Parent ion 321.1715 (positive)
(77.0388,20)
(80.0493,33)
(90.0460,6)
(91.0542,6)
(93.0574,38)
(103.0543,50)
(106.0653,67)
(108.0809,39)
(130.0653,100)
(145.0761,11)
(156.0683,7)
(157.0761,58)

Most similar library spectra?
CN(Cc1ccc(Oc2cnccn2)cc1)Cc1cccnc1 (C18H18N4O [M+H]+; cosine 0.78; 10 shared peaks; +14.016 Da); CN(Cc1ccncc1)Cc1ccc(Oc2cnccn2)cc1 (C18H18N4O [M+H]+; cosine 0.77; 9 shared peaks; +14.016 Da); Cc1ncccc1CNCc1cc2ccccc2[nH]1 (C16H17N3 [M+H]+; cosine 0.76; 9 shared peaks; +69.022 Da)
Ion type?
[M+H]+
Anyone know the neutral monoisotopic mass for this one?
320.1637
Provide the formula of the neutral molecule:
C19H20N4O
Which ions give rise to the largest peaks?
157.0761 C10H9N2+, 130.0653 C9H8N+, 106.0653 C7H8N+
Structural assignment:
CC(c1cccnc1)N(C)Cc1ccc(Oc2cnccn2)cc1
Instrument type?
Bruker timsTOF Pro 2
CE:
60 eV
CCS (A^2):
169.3
